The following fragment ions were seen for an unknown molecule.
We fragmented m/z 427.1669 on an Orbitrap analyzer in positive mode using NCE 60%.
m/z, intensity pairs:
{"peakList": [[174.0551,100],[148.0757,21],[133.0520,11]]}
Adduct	[M+H]+
Formula	C23H23FN2O5
Smiles	COc1ccc2c(c1)c(C(=O)Nc1cc(C(=O)OC(C)(C)C)ccc1F)cn2C(C)=O
Name	CBP/p300-IN-1
